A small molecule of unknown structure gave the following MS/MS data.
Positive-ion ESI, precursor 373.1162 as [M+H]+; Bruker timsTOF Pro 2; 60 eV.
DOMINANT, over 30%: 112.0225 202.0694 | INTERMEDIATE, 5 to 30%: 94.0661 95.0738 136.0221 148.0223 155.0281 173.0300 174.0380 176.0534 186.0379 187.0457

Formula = C18H20N4OS2
Smiles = O=C(NCCc1nccs1)N1CCC(c2nc3ccccc3s2)CC1
